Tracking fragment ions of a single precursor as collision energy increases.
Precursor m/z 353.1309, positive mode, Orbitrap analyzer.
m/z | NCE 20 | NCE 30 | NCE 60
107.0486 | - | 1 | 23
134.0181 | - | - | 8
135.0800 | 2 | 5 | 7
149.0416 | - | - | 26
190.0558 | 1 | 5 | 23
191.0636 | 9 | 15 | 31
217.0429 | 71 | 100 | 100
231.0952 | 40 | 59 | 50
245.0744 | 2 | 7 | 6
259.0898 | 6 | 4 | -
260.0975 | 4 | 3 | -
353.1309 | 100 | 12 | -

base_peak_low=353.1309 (C20H21N2O2S+); base_peak_high=217.0429 (C11H9N2OS+)
1. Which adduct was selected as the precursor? [M+H]+
2. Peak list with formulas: 231.0952 C13H15N2S+; 217.0429 C11H9N2OS+; 191.0636 C10H11N2S+; 190.0558 C10H10N2S+; 107.0486 C7H7O+
3. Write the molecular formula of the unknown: C20H20N2O2S
4. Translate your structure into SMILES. O(c1ccccc1)C(CC)C(=O)Nc1nc(-c2ccccc2)c(C)s1
